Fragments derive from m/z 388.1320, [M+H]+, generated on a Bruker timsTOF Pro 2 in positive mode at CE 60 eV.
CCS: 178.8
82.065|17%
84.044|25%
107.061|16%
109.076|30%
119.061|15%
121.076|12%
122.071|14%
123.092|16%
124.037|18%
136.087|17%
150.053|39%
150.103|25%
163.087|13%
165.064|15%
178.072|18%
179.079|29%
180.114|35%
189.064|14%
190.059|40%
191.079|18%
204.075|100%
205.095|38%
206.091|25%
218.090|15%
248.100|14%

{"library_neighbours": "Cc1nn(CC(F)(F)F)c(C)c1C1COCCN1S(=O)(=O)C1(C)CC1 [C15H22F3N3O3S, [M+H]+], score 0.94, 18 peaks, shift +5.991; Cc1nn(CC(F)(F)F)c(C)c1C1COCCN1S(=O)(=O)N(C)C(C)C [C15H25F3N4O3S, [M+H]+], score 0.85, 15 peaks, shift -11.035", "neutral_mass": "387.1240", "formula": "C14H21F4N3O3S", "groups": "sulfonamide, morpholine, pyrazole, trifluoromethyl", "smiles": "c1(C)c(C2COCCN2S(=O)(=O)CCCF)c(C)nn1CC(F)(F)F"}
